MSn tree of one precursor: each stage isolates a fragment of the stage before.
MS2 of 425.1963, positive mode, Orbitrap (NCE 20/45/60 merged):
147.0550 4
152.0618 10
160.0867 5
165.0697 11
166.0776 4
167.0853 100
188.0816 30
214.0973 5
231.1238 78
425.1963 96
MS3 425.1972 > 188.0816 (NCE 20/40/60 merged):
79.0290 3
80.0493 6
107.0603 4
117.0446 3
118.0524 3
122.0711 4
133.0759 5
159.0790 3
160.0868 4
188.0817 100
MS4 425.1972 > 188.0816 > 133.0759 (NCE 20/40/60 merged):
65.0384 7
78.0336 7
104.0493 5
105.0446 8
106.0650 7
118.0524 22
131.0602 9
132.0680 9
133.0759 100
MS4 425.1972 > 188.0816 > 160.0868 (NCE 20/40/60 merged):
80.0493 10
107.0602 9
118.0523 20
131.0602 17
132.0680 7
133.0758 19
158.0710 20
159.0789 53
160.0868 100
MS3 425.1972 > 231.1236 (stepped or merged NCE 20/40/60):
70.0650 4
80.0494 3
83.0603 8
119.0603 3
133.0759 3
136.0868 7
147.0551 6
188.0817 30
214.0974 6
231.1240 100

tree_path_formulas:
C26H25N4O2+ -(C16H15NO)-> C10H10N3O+ -(C2HNO)-> C8H9N2+
C26H25N4O2+ -(C16H15NO)-> C10H10N3O+ -(CO)-> C9H10N3+
C26H25N4O2+ -(C14H10O)-> C12H15N4O+
adduct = [M+H]+
formula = C26H24N4O2
smiles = O=C(C(c1ccccc1)c1ccccc1)N1CCN(c2ccc(-c3ccco3)nn2)CC1
